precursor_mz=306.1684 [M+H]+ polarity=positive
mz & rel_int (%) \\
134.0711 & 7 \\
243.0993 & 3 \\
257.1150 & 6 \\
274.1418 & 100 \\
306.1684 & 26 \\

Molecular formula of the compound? C13H19N7O2. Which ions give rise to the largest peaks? 274.1418 C12H16N7O+, 257.1150 C12H13N6O+, 134.0711 C7H8N3+. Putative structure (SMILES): COCc1nc2n(n1)CC(NC(=O)Nc1cnn(C)c1)CC2. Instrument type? Orbitrap ID-X. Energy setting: NCE 20.
